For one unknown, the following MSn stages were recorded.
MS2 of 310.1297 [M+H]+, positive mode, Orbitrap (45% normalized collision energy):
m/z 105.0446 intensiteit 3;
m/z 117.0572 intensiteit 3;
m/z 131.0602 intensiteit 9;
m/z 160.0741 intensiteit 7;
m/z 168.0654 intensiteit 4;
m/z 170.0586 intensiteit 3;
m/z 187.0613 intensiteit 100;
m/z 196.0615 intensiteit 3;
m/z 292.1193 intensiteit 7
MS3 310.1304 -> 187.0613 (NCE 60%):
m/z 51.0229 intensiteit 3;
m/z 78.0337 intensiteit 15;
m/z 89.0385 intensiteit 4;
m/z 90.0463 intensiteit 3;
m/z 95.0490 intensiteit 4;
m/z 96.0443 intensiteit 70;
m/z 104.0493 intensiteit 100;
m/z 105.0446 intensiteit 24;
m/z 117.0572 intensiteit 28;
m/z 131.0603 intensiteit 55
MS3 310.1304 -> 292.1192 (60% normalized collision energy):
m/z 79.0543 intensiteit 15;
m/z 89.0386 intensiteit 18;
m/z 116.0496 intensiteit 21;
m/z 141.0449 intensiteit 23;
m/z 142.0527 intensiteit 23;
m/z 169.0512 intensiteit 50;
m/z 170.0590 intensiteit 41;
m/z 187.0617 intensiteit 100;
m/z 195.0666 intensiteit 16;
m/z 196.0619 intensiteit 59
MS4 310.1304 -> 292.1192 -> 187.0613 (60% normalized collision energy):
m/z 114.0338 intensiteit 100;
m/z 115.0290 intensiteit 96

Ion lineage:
C16H16N5O2+ -(C7H9NO)-> C9H7N4O+
C16H16N5O2+ -(H2O)-> C16H14N5O+ -(C7H7N)-> C9H7N4O+
- Which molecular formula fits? C16H15N5O2
- Tentative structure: C1CCCc2c(C(=O)Nc3cn[nH]c3-c3ccccn3)noc21
